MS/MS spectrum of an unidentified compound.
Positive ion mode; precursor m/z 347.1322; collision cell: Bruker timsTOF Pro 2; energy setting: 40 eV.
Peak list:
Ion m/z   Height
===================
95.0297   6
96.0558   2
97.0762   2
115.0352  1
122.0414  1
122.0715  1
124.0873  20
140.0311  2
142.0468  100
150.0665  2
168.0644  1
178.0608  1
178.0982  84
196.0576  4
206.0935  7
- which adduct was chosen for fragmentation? [M+H]+
- Chemical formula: C17H16F2N4O2
- Structural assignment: [nH]1cc2c(n1)CCCN2C(=O)C1CC(=O)N(c2ccc(F)cc2F)C1
